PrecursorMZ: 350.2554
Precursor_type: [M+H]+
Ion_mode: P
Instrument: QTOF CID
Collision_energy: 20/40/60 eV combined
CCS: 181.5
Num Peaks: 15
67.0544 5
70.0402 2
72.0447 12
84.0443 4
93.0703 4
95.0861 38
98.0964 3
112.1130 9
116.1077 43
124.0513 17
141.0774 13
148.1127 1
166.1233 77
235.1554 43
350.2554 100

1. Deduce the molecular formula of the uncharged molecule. C18H31N5O2
2. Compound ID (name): N-{[1-(2,2-dimethylmorpholin-4-yl)cyclohexyl]methyl}-3-(1H-1,2,4-triazol-1-yl)propanamide
3. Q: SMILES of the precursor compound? CC1(C)CN(C2(CNC(=O)CCn3cncn3)CCCCC2)CCO1
